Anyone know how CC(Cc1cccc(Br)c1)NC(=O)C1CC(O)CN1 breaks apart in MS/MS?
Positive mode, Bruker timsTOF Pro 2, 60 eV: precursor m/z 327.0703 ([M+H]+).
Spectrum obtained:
168.966	100	C7H6Br+
118.077	11	C9H10+
117.071	17	C9H9+
115.054	3	C9H7+
90.047	12	C7H6+
89.039	4	C7H5+
86.061	93	C4H8NO+
68.050	28	C4H6N+
